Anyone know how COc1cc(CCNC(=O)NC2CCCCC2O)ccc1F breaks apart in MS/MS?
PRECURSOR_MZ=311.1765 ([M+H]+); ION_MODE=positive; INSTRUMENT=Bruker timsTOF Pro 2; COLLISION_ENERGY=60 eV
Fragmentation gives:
S (30-100%): 81.070 [C6H9+]; 98.097 [C6H12N+]; 79.054 [C6H7+] | M (5-30%): 138.048 [C8H7FO+]; 103.054 [C8H7+]; 77.039 [C6H5+]; 109.045 [C7H6F+]; 153.071 [C9H10FO+] | W (0-5%): 101.039; 121.045 [C8H6F+]; 137.041 [C8H6FO+]; 118.042 [C8H6O+]; 90.046 [C7H6+]; 91.054 [C7H7+]; 123.060 [C8H8F+]
CCS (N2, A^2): 165.1
